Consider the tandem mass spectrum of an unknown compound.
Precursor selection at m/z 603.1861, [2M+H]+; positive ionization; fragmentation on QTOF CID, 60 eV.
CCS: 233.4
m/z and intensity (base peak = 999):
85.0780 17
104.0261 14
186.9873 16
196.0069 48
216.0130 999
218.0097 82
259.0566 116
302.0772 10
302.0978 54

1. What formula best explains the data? C12H16FN3O3S
2. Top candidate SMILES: CNS(=O)(=O)c1cc(C(=O)N2CCNCC2)ccc1F
3. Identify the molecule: 2-fluoro-N-methyl-5-(piperazine-1-carbonyl)benzene-1-sulfonamide
